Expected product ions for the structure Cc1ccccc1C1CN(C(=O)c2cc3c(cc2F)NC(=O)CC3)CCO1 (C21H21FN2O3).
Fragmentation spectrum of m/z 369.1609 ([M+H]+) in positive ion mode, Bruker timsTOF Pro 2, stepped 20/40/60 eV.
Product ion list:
91.055 = 2 [C7H7+]
119.050 = 7
135.049 = 2 [C8H6FN+]
136.056 = 10 [C8H7FN+]
150.035 = 5 [C8H5FNO+]
164.051 = 11 [C9H7FNO+]
192.046 = 100 [C10H7FNO2+]
282.130 = 7 [C18H17FNO+]
369.161 = 22 [C21H22FN2O3+]
